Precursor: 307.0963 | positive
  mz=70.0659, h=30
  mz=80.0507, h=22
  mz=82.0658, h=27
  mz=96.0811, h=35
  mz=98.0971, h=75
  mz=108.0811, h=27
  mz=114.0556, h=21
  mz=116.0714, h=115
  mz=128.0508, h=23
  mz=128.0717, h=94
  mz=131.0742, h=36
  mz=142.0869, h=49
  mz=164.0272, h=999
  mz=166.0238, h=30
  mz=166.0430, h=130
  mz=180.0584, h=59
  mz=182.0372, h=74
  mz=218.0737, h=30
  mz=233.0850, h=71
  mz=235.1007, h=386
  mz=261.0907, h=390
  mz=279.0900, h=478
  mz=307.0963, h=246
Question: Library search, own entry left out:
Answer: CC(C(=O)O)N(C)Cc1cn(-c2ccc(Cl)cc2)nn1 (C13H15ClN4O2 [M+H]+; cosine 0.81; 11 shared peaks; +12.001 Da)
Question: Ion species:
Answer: [M+H]+
Question: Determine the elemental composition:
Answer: C14H15ClN4O2
Question: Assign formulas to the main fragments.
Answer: 261.0907 C13H14ClN4+; 128.0717 C6H10NO2+; 116.0714 C5H10NO2+
Question: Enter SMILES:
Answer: n1nc(CN2CCCC2C(=O)O)cn1-c1ccc(Cl)cc1
Question: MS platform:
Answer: Bruker timsTOF Pro 2
Question: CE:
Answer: 20 eV
Question: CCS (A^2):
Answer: 174.5
